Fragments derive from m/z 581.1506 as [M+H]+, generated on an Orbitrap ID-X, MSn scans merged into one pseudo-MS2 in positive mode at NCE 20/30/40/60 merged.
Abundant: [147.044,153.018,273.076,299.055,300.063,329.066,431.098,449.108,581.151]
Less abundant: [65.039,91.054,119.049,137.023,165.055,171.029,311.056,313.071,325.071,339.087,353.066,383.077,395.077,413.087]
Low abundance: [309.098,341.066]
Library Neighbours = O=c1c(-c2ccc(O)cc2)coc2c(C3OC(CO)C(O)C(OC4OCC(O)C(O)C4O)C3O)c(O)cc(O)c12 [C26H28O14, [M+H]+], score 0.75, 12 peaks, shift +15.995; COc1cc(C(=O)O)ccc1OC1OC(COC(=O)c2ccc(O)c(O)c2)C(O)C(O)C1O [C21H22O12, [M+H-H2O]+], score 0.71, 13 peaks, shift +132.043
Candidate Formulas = C26H28O15 (+0.9 ppm), C15H31Cl2N10O8P (-1.3 ppm), C29H21FN8O3S (-1.4 ppm), C28H29Cl2F3N4S (-1.5 ppm); 431 CHNOPSFCl formulas within 5 ppm
Formula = C26H28O15
Precursor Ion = C26H29O15+
Rdbe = 13
Class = Flavonoids / Flavonoid glycosides
Groups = phenol; alcohol; glycoside; benzene ring
Name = 2''-O-beta-D-Xylopyranosylorientin
Smiles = c1(-c2ccc(O)c(O)c2)cc(=O)c2c(O)cc(O)c(C3OC(CO)C(O)C(O)C3OC3OCC(O)C(O)C3O)c2o1
Main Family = Ranunculaceae
